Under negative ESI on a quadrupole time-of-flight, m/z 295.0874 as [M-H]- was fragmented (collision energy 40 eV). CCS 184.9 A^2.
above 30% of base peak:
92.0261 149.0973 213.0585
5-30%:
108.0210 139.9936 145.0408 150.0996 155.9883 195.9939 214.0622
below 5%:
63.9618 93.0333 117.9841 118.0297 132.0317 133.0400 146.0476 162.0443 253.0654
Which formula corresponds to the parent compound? C12H16N4O3S
Structure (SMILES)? CC(C)COc1ccc(S(=O)(=O)Nc2c[nH]nn2)cc1
